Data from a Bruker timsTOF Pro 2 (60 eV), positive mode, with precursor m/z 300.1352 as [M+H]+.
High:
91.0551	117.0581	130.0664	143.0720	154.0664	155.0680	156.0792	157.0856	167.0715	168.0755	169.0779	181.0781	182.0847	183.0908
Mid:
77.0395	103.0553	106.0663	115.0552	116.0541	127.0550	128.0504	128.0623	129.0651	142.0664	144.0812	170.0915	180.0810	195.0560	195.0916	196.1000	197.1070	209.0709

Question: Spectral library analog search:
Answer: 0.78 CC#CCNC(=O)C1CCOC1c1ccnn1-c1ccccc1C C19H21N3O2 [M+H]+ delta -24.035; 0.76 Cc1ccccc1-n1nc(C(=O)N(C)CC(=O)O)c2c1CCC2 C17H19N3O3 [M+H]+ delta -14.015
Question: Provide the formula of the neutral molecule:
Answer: C16H17N3O3
Question: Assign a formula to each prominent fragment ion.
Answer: 183.0908 C12H11N2+; 181.0781 C12H9N2+; 91.0551 C7H7+
Question: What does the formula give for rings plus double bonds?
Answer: 10
Question: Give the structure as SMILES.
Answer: O(CC(N)=O)C(=O)c1cnn(-c2ccccc2C)c1C1CC1
Question: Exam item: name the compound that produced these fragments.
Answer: carbamoylmethyl 5-cyclopropyl-1-(2-methylphenyl)-1H-pyrazole-4-carboxylate
